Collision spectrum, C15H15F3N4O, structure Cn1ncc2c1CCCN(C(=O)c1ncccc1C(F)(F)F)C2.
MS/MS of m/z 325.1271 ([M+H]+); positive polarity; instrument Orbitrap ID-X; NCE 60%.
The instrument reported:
#m/e  Int.
56.0492  3
68.0491  4
82.0647  3
109.0756  100
144.0251  6
146.0208  23
